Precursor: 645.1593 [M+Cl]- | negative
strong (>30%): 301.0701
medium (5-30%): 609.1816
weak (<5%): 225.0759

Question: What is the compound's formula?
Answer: C28H34O15
Question: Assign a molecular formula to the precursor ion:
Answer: C28H34ClO15-
Question: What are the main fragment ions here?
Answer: 609.1816 C28H33O15-
Question: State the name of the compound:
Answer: hesperidin
Question: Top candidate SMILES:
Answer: COc1ccc(C2CC(=O)c3c(O)cc(OC4OC(COC5OC(C)C(O)C(O)C5O)C(O)C(O)C4O)cc3O2)cc1O
Question: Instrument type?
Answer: Orbitrap ID-X
Question: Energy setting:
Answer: NCE 20
